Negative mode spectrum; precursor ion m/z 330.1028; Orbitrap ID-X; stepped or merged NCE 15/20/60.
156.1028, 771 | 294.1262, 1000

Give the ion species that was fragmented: [M+Cl]-
Neutral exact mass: 295.1332
Formula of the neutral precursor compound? C14H18FN3O3
Annotated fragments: 294.1262 C14H17FN3O3-, 156.1028 C8H14NO2-
Write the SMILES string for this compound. O=C(O)CCC1CCCN(C(=O)Nc2cncc(F)c2)C1
